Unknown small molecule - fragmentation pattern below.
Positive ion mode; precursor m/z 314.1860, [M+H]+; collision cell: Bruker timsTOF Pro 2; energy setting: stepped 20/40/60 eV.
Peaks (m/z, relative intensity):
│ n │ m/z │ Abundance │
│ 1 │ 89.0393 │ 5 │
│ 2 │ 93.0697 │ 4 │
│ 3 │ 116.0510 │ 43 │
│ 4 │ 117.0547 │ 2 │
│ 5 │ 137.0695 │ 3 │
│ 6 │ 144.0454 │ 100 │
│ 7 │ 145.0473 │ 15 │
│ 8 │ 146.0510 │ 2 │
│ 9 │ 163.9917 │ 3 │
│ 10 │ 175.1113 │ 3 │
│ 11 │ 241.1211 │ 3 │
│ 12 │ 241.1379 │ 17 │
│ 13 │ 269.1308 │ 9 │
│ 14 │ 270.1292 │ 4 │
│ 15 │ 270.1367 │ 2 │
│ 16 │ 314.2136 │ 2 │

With [M+H]+ as the ion type, we get M = 314.1860 - 1.0073 = 313.1787.
Filtering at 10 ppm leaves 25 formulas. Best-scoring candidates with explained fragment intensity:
C18H23N3O2 -1.0 ppm, 89%
C13H24ClN7 +1.8 ppm, 66%
C11H23N9S -3.2 ppm, 43%
C14H19N9 +7.6 ppm, 80%
Discriminating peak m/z 241.1379: C18H23N3O2 explains as C15H17N2O+; C14H19N9 has no candidate.
C18H23N3O2 is favoured by the fragmentation data (-1.0 ppm; RDBE 9).
Fragment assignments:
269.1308 C16H17N2O2+, loss of dimethylamine or ethylamine (C2H7N)
241.1379 C15H17N2O+, loss of C3H7NO
144.0454 C9H6NO+, loss of C9H18N2O
116.0510 C8H6N+, loss of C10H18N2O2
89.0393 C7H5+, loss of C11H19N3O2
Suggested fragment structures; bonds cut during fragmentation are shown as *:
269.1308 *C(=O)C1(NC(=O)c2ccc3cc[nH]c3c2)CCCCC1
241.1379 *C1(NC(=O)c2ccc3cc[nH]c3c2)CCCCC1
144.0454 *C(=O)c1ccc2cc[nH]c2c1
116.0510 *c1ccc2cc[nH]c2c1
Pretty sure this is CCNC(=O)C1(NC(=O)c2ccc3cc[nH]c3c2)CCCCC1 - formula checks out as C18H23N3O2.
